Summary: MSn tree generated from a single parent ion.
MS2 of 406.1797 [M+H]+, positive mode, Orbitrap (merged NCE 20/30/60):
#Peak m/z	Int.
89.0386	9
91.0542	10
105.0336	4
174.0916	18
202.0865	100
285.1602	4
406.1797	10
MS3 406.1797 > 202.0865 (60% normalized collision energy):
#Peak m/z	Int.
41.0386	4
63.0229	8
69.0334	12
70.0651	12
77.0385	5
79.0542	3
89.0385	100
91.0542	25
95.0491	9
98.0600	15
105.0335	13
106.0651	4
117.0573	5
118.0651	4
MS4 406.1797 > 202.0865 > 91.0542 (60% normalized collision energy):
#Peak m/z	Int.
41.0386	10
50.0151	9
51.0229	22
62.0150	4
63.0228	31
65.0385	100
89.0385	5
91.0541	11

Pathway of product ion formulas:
C20H28N3O4S+ -(C8H16N2O2S)-> C12H12NO2+ -(C5H5NO2)-> C7H7+
Elemental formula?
C20H27N3O4S
Candidate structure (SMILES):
O=C1CCCN1Cc1ccc(C(=O)N2CCCC(N3CCCS3(=O)=O)C2)cc1
